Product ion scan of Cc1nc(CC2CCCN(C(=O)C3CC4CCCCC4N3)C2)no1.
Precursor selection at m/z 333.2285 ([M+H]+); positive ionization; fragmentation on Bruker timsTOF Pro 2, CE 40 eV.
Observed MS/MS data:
124.1126 100
182.1295 13
81.0702 11
123.0921 8
79.0545 3
107.0861 2
